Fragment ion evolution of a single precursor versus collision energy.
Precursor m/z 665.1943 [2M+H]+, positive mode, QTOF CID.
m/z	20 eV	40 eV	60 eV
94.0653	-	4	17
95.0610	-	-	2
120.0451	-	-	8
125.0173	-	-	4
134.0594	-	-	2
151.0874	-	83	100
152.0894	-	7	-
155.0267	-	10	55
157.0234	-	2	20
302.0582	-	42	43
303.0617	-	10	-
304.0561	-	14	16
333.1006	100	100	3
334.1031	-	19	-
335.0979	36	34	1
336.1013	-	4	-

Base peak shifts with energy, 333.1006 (C17H18ClN2O3+) first, then 151.0874 (C8H11N2O+) at the top of the ramp.
- What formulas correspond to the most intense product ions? 333.1006 C17H18ClN2O3+, 302.0582 C16H13ClNO3+, 155.0267 C8H8ClO+, 151.0874 C8H11N2O+, 94.0653 C6H8N+
- Molecular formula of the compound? C17H17ClN2O3
- Enter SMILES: CNC(=O)c1cccc(NC(=O)Cc2cc(Cl)ccc2OC)c1
- Compound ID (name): 3-[2-(5-chloro-2-methoxyphenyl)acetamido]-N-methylbenzamide
